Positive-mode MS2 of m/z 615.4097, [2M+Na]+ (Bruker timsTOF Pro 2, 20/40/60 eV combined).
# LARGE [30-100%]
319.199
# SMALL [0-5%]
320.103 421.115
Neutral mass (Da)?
296.2100
Which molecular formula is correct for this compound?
C16H28N2O3
The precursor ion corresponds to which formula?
C32H56N4NaO6+
